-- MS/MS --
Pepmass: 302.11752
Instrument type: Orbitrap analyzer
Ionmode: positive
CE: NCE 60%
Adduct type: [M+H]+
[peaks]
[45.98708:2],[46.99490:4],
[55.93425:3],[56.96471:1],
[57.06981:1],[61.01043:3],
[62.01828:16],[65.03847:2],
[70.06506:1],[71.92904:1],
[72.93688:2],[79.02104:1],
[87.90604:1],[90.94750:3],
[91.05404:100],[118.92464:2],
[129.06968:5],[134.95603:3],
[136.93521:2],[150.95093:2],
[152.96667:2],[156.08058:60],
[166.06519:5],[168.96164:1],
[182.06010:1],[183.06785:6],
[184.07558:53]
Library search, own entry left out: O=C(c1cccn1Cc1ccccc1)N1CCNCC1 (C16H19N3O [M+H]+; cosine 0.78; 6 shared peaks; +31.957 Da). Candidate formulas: C20H15NO2 (-0.1 ppm), C10H13F2N7O2 (+1.2 ppm), C14H21Cl2N3 (-3.4 ppm), C11H21ClFNO5 (+3.4 ppm), C11H24ClNO4S (-4.0 ppm); 23 CHNOPSFCl formulas within 5 ppm. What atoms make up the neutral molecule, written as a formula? C20H15NO2. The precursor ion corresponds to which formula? C20H16NO2+. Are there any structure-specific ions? 91.05404 = benzyl/tropylium. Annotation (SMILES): O=C(Cc1ccccc1)Nc1ccc2c(c1)oc1ccccc12.
